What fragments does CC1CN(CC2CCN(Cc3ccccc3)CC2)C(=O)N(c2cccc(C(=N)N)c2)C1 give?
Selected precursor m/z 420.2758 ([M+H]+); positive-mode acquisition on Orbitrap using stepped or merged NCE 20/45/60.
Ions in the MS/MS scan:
big peaks [> 30 %]: 91.054 [C7H7+]; 188.143 [C13H18N+]. mid-size peaks [5–30 %]: 96.080 [C6H10N+]; 98.096 [C6H12N+]; 228.114 [C13H14N3O+]; 420.276 [C25H34N5O+]. small peaks [≤ 5 %]: 84.080 [C5H10N+]; 216.114 [C12H14N3O+].
